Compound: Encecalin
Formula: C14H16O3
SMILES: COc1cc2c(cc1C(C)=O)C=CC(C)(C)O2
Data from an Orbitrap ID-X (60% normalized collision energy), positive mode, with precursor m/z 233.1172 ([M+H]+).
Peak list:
- ++ (5-30%): 91.0542 [C7H7+], 105.0699 [C8H9+], 115.0543 [C9H7+], 117.0699 [C9H9+], 121.0648 [C8H9O+], 128.0622 [C10H8+], 129.0700 [C10H9+], 145.0649 [C10H9O+], 154.0778 [C12H10+], 157.0650 [C11H9O+], 161.0598 [C10H9O2+], 175.0757 [C11H11O2+], 199.0756 [C13H11O2+], 203.0705 [C12H11O3+]
- +++ (above 30% of base peak): 43.0180 [C2H3O+], 185.0600 [C12H9O2+]
